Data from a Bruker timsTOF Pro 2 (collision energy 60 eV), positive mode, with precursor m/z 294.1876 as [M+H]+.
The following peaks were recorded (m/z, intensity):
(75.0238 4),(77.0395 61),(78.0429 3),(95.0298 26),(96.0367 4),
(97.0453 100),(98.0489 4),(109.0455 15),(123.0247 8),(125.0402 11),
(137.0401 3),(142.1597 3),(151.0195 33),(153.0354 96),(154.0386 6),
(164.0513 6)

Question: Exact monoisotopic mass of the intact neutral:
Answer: 293.1791
Question: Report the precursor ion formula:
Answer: C17H25FNO2+
Question: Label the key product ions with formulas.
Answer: 153.0354 C8H6FO2+; 151.0195 C8H4FO2+; 109.0455 C7H6F+; 97.0453 C6H6F+; 95.0298 C6H4F+
Question: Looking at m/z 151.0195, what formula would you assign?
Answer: C8H4FO2+
Question: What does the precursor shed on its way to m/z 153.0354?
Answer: C9H19N
Question: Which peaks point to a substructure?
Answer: 109.0455 = fluorobenzyl
Question: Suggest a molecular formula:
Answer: C17H24FNO2
Question: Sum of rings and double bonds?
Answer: 6
Question: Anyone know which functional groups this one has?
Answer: carboxylic acid, tertiary amine, benzene ring, piperidine, aryl fluoride
Question: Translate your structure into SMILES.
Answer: C(C)(C)C1(C)CCN(Cc2ccc(F)cc2C(=O)O)CC1
